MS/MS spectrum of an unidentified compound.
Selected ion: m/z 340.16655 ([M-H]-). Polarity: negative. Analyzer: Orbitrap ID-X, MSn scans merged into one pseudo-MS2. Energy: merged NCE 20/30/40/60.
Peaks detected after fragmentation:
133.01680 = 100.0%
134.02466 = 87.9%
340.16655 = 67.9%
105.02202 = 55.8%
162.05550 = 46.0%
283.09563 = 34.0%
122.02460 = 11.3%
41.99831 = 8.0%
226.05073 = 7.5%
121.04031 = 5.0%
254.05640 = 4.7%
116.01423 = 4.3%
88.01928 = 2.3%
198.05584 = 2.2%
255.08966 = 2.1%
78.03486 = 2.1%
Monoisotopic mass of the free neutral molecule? 341.1739. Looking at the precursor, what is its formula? C19H22N3O3-. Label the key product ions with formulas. 283.09563 C15H13N3O3-; 162.05550 C9H8NO2-; 121.04031 C6H5N2O-; 105.02202 C6H3NO-; 41.99831 CNO-. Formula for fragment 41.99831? CNO-. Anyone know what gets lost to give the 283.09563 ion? C4H9. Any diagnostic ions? 41.99831 = cyanate. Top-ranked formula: C19H23N3O3. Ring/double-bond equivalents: 10. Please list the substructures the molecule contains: amide, benzene ring, pyridine. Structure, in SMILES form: CCCCOc1ccc(C=NNC(=O)c2cccnc2)cc1OCC. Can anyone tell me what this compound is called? N'-(4-butoxy-3-ethoxybenzylidene)nicotinohydrazide.
